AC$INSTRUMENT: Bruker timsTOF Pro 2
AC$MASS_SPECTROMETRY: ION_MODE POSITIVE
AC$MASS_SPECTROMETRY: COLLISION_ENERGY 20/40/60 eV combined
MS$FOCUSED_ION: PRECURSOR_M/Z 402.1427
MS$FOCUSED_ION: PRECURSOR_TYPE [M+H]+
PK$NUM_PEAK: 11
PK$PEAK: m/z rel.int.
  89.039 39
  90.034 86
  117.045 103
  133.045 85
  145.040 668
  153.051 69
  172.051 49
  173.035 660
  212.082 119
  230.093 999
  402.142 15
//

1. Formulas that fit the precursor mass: C21H18F3N3O2 (+0.8 ppm), C11H22ClF2N9OS (+7.4 ppm), C13H25F6N3S2 (-9.9 ppm); 139 CHNOPSFCl formulas within 10 ppm
2. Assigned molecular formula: C21H18F3N3O2
3. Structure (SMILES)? C1CC1N(C(=O)c1n[nH]c2ccccc2c1=O)C(C)c1cccc(C(F)(F)F)c1
